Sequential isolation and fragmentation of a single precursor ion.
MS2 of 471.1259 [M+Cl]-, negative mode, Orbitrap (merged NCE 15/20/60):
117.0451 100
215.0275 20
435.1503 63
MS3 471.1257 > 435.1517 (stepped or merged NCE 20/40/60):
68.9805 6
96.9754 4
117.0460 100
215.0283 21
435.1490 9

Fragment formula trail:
C23H24ClN4O3S- -(ClH)-> C23H23N4O3S-
{"formula": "C23H24N4O3S", "smiles": "O=C(Cc1csc(Nc2ccccc2)n1)N1CCN(Cc2ccc3c(c2)OCO3)CC1"}
